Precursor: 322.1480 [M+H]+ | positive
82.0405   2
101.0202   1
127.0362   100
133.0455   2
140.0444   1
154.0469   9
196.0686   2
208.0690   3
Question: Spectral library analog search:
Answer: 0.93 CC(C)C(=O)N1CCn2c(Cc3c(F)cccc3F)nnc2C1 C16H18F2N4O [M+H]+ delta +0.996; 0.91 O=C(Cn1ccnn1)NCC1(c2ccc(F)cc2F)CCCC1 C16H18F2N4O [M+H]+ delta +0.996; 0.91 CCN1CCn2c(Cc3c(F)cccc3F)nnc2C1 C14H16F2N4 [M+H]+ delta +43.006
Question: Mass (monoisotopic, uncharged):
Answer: 321.1401
Question: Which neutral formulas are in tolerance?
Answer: C15H17F2N5O (+1.9 ppm), C11H22F3NO6 (+2.5 ppm), C15H25F2NS2 (+3.3 ppm), C9H20ClN9O2 (-6.6 ppm), C10H23F3N3O3P (-6.8 ppm); 31 CHNOPSFCl formulas within 10 ppm
Question: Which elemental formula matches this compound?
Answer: C15H17F2N5O
Question: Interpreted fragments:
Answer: 127.0362 C7H5F2+
Question: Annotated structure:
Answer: CCNC(=O)N1CCn2c(Cc3c(F)cccc3F)nnc2C1
Question: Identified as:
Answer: 3-[(2,6-difluorophenyl)methyl]-N-ethyl-5H,6H,7H,8H-[1,2,4]triazolo[4,3-a]pyrazine-7-carboxamide
Question: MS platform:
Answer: Bruker timsTOF Pro 2
Question: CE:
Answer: 60 eV
Question: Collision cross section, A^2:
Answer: 171.1
